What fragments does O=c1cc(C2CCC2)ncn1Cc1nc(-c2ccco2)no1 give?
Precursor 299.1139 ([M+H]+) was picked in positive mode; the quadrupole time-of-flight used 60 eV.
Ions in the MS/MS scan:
[
77.0388 19
78.0339 6
79.0545 8
80.0498 28
94.0289 7 "C5H4NO+"
94.0405 5
96.0448 100
107.0610 56 "C6H7N2+"
108.0324 18 "C5H4N2O+"
108.0449 19
109.0526 77
120.0565 7
121.0397 11 "C6H5N2O+"
123.0568 9 "C6H7N2O+"
135.0553 8 "C7H7N2O+"
135.0926 7 "C8H11N2+"
]
Collision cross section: 174.6
